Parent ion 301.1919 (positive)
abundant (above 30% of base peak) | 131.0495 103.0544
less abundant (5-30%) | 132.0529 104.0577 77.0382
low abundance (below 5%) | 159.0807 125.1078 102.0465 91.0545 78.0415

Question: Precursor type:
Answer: [M+H]+
Question: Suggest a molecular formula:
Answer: C18H24N2O2
Question: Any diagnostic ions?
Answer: 77.0382 = phenyl
Question: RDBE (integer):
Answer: 8
Question: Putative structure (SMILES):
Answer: NC(=O)C1CCCC(NC(=O)c2ccc(C3CCC3)cc2)C1
Question: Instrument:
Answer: Bruker timsTOF Pro 2
Question: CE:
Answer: 60 eV
Question: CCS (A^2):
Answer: 178.4
